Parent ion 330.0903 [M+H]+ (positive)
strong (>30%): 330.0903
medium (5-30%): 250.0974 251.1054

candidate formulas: C16H15N3O3S (-1.2 ppm), C9H18ClFN5O3P (+3.2 ppm), C7H15F4N3O7 (-4.8 ppm); 38 CHNOPSFCl formulas within 5 ppm
formula: C16H15N3O3S
rdbe: 11
smiles: Cc1nn(-c2ccc(NS(C)(=O)=O)cc2)c(=O)c2ccccc12
name: N-[4-(4-methyl-1-oxophthalazin-2(1H)-yl)phenyl]methanesulfonamide
instrument: Orbitrap ID-X
collision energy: 20% (normalized)
